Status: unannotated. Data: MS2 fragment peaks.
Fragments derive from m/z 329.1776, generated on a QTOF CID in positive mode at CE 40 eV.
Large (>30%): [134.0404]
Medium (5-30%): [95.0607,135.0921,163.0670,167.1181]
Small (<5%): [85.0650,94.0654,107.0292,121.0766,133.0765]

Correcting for [M+H]+, the parent compound comes out at 329.1776 - 1.0073 = 328.1703 Da.
The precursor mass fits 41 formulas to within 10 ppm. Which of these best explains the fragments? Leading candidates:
C18H21FN4O +1.2 ppm, 100%
C15H22F2N4O2 -2.3 ppm, 100%
C16H26FN2O2P -3.9 ppm, 100%
C13H24N6O2S +6.6 ppm, 99%
C15H25FN4OS -9.1 ppm, 100%
Spectrum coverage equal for C18H21FN4O and C15H22F2N4O2. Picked C18H21FN4O, +1.2 ppm, RDBE 10.
MS2 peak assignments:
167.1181 C9H15N2O+, loss of C9H7FN2
163.0670 C9H8FN2+, loss of C9H14N2O
135.0921 C8H11N2+, loss of C10H11FN2O
134.0404 C8H5FN+, loss of C10H17N3O
95.0607 C5H7N2+, loss of C13H15FN2O
Bond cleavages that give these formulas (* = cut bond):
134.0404 *Cc1cc(C#N)ccc1F
95.0607 *C(*)c1cnn(C)c1
What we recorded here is 4-fluoro-3-{[(3S,4R)-3-(methoxymethyl)-4-(1-methyl-1H-pyrazol-4-yl)pyrrolidin-1-yl]methyl}benzonitrile, with formula C18H21FN4O and SMILES COCC1CN(Cc2cc(C#N)ccc2F)CC1c1cnn(C)c1.
